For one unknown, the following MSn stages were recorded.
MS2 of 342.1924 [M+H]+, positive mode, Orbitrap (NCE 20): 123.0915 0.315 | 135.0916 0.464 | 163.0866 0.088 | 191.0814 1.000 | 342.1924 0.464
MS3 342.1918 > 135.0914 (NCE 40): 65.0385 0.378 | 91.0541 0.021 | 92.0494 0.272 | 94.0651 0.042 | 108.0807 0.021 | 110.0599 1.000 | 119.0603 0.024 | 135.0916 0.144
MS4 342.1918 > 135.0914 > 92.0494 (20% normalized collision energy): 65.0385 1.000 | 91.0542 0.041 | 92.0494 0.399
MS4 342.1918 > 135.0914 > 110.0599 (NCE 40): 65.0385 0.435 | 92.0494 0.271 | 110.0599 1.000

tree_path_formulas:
C18H24N5O2+ -(C10H13N3O2)-> C8H11N2+ -(C2H5N)-> C6H6N+
{"formula": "C18H23N5O2", "smiles": "CC(C(=O)NCc1cccnc1N(C)C)n1nc2c(cc1=O)CCC2"}
